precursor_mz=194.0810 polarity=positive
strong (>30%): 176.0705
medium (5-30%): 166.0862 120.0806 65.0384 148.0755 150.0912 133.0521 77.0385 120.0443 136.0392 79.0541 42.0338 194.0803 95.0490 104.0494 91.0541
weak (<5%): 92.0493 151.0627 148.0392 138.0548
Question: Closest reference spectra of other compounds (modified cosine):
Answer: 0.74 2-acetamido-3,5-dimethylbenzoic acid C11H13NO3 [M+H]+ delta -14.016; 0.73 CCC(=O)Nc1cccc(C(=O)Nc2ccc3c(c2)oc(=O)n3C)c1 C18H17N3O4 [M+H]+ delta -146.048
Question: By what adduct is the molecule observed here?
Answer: [M+H]+
Question: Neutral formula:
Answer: C10H11NO3
Question: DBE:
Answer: 6
Question: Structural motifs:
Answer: carboxylic acid, aniline nitrogen, benzene ring
Question: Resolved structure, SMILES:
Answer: CN1CCOc2c(C(=O)O)cccc21
Question: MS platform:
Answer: Orbitrap ID-X, MSn scans merged into one pseudo-MS2
Question: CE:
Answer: merged NCE 20/30/40/60
